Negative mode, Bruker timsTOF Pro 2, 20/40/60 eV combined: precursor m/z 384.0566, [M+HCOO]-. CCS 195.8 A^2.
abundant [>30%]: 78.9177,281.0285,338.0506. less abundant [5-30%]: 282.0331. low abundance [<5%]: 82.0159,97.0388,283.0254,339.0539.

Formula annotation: C14H18BrN3O2
Telltale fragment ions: 78.9177 = bromide
Functional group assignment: amide; urea; benzene ring; aryl bromide
Annotation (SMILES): O=C(NC)NC1CN(C(=O)c2cc(Br)ccc2CC)C1
